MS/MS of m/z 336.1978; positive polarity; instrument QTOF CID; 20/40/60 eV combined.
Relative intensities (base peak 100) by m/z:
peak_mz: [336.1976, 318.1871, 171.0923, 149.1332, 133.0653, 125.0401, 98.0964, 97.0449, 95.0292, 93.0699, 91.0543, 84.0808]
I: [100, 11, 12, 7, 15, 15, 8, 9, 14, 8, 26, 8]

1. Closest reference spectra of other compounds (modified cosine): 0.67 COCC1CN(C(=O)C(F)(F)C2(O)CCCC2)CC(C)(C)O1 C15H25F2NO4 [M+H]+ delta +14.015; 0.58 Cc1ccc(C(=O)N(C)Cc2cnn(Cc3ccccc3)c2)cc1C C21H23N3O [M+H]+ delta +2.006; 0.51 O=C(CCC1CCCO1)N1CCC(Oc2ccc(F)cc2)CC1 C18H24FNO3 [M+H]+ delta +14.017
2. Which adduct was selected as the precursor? [M+H]+
3. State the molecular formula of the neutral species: C19H26FNO3
4. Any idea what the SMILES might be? C1COCCC1C1CCCCN(C(=O)COc2cccc(F)c2)C1
5. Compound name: 2-(3-fluorophenoxy)-1-[3-(oxan-4-yl)azepan-1-yl]ethan-1-one
